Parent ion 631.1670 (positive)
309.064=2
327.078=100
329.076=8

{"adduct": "[2M+Na]+", "formula": "C15H16N2O3S", "instrument": "Bruker timsTOF Pro 2", "collision_energy": "40 eV", "ccs": "239.1"}
